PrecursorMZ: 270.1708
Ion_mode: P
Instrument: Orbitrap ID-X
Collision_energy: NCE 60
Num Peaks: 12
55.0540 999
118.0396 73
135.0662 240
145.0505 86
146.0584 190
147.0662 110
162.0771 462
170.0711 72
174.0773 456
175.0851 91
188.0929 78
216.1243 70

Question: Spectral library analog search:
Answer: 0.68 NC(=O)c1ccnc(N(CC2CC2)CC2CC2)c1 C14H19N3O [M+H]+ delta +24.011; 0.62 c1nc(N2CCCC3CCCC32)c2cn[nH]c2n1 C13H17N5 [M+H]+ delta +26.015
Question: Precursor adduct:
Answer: [M+H]+
Question: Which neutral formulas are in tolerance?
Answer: C7H23N7O2S (+0.5 ppm), C11H24FNO5 (-1.2 ppm), C15H19N5 (-1.9 ppm); 5 CHNOPSFCl formulas within 5 ppm
Question: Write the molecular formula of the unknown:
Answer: C15H19N5
Question: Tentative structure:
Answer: Nc1ccc2c(N(CC3CC3)CC3CC3)ncnc2n1
